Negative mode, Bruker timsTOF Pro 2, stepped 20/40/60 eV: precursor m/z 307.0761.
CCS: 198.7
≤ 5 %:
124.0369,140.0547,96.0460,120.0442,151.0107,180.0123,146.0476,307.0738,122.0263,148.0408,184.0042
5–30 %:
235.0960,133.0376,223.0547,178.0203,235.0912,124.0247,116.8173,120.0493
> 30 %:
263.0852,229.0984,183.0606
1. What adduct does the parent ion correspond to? [M-H]-
2. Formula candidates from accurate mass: C9H19F2O7P (-0.9 ppm), C14H16N2O4S (+1.0 ppm), C15H12N6S (-3.4 ppm), C10H9F5N6 (+8.1 ppm); 64 CHNOPSFCl formulas within 10 ppm
3. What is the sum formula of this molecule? C14H16N2O4S
4. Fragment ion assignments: 263.0852 C13H15N2O2S-; 235.0912 C12H15N2OS-; 183.0606 C8H11N2OS-; 124.0369 C7H8S-; 124.0247 C6H6NS-
5. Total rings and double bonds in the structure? 8
6. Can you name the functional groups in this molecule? carboxylic acid, amide, furan, thiazole
7. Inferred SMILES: CC(C)(C)c1nc(C(=O)NCc2ccc(C(=O)O)o2)cs1
